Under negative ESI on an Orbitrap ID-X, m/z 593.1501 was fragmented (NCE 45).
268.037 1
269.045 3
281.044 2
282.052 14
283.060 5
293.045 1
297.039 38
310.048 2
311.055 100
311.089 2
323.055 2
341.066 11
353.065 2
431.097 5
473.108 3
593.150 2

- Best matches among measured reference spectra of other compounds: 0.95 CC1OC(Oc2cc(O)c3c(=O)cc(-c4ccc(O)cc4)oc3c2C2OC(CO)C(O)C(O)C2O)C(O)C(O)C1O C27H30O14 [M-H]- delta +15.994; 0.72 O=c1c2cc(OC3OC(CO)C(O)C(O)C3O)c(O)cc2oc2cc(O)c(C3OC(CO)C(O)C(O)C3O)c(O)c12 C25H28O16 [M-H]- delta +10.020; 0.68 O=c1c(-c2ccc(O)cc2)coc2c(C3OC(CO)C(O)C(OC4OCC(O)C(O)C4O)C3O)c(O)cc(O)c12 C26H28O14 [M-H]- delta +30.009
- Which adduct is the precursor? [M-H]-
- Mass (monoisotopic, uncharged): 594.1585
- Neutral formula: C27H30O15
- NP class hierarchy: Shikimates and Phenylpropanoids; Flavonoids; Flavones
- Compound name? Saponarin
- Can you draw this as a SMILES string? O=c1cc(-c2ccc(O)cc2)oc2cc(OC3OC(CO)C(O)C(O)C3O)c(C3OC(CO)C(O)C(O)C3O)c(O)c12
- Taxonomic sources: Plagiomnium cuspidatum, Hordeum vulgare, Bryonia dioica, Bryonia alba
